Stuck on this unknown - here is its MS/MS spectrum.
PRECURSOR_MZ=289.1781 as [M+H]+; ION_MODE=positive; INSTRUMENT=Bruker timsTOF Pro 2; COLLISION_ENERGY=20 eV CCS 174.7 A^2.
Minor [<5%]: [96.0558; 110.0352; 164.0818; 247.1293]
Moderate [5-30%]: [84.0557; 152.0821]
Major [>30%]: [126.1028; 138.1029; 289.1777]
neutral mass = 288.1699
formula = C14H20N6O
groups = urea; pyrazole
smiles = CC1CC1c1cc(NC(=O)Nc2ccn(C(C)C)n2)[nH]n1
name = 1-[3-(2-methylcyclopropyl)-1H-pyrazol-5-yl]-3-[1-(propan-2-yl)-1H-pyrazol-3-yl]urea
